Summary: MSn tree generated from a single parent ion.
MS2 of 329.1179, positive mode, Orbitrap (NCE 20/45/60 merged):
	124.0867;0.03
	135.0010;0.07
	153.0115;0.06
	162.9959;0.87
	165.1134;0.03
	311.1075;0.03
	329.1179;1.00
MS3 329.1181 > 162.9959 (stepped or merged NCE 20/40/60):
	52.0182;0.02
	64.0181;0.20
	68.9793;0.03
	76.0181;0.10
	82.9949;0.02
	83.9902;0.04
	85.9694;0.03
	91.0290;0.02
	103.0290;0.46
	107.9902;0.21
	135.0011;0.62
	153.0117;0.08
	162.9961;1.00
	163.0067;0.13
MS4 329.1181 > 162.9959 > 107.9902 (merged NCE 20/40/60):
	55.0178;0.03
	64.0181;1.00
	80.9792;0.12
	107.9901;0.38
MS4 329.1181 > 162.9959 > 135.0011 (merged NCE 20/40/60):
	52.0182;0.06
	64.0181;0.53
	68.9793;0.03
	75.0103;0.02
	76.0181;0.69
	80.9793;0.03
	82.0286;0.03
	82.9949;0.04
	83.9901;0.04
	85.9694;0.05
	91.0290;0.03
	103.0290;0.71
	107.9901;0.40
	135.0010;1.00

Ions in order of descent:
C15H17N6OS+ -(C8H14N4)-> C7H3N2OS+ -(C2HNO)-> C5H2NS+
C15H17N6OS+ -(C8H14N4)-> C7H3N2OS+ -(CO)-> C6H3N2S+
Q: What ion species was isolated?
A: [M+H]+
Q: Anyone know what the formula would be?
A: C15H16N6OS
Q: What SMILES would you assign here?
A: Cn1ccnc1N1CCN(C(=O)c2ccc3nsnc3c2)CC1
